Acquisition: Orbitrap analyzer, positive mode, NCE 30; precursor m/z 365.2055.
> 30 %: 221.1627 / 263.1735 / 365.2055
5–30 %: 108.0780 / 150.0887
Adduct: [M+Na]+
Formula: C17H30N2O5
Fragments: 263.1735 C13H24N2NaO2+; 221.1627 C11H22N2NaO+; 150.0887 C7H13NNaO+; 108.0780 C5H11NNa+
Class: Organoheterocyclic compounds > Epoxides > Oxirane carboxylic acids and derivatives
Smiles: CC(C)CCNC(=O)C(CC(C)C)NC(=O)C1OC1C(=O)OCC
Name: Aloxistatin
